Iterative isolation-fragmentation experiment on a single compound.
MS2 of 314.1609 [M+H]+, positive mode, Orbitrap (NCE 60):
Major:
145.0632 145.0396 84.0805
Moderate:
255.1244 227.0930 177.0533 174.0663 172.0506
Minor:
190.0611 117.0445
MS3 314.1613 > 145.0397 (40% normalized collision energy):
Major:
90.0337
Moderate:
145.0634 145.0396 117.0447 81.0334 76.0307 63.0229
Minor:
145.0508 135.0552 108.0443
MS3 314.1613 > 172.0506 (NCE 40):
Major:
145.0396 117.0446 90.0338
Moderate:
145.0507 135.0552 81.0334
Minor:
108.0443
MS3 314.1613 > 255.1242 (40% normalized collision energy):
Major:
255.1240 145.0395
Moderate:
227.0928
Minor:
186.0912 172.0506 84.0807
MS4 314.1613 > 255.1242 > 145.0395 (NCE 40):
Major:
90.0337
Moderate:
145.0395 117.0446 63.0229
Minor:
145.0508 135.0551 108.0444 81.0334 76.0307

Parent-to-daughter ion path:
C16H20N5O2+ -(C7H14N2O)-> C9H6N3O+
C16H20N5O2+ -(C2H5NO)-> C14H15N4O+
Which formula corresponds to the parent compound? C16H19N5O2
Annotation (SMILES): CNC(=O)C1CCCCN1C(=O)c1ccc(-n2cnnc2)cc1
